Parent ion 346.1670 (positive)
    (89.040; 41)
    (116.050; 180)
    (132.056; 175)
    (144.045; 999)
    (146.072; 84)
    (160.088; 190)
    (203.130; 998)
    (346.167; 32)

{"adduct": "[M+H]+", "candidate_formulas": "C13H25F2NO7 (-0.5 ppm), C11H28ClN5O3S (-1.2 ppm), C20H19N5O (+2.2 ppm), C18H24N3O2P (-2.6 ppm), C12H23F4N5S (-3.8 ppm); 47 CHNOPSFCl formulas within 10 ppm", "formula": "C20H19N5O", "fragments": "203.130 C11H15N4+; 160.088 C9H10N3+; 146.072 C8H8N3+; 144.045 C9H6NO+; 132.056 C7H6N3+; 116.050 C8H6N+", "groups": "amide; nitrile; benzene ring; pyridine; indole", "smiles": "N#Cc1cccnc1N1CCCN(C(=O)c2c[nH]c3ccccc23)CC1", "instrument": "Bruker timsTOF Pro 2", "collision_energy": "20/40/60 eV combined", "ccs": "181.2"}
